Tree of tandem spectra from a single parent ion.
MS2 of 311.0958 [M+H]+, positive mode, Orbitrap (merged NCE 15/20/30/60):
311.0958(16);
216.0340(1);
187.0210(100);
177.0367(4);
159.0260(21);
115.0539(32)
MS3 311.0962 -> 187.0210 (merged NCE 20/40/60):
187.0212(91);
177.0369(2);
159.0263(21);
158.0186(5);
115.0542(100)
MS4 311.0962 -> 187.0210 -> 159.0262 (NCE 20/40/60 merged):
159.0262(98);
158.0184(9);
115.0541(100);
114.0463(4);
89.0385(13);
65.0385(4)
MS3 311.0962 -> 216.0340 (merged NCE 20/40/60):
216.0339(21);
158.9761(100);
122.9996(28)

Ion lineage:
C16H15N4OS+ -(C5H8N4)-> C11H7OS+ -(CO)-> C10H7S+
What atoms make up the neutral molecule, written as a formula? C16H14N4OS. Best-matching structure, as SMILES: c1cnn(C2CN(C(=O)c3ccc(-c4ccsc4)cc3)C2)n1.
